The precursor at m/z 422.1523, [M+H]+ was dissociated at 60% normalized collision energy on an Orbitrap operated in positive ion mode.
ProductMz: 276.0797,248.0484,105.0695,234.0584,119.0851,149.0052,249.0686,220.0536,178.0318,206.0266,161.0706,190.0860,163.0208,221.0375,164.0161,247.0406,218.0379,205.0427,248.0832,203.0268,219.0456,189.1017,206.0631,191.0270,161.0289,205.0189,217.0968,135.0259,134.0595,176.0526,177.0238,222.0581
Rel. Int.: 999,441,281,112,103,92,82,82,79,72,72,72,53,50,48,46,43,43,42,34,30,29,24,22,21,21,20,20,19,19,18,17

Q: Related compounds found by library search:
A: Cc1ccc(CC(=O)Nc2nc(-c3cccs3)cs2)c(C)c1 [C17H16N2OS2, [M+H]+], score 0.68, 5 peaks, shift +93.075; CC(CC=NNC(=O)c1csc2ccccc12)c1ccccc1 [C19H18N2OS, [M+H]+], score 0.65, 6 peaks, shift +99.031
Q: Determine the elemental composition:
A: C23H23N3O3S
Q: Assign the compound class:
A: Benzoxazines / Benzoxazinones
Q: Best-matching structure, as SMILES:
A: CCN1C(=O)COc2ccc(-c3csc(NC(=O)CCc4ccc(C)cc4)n3)cc21
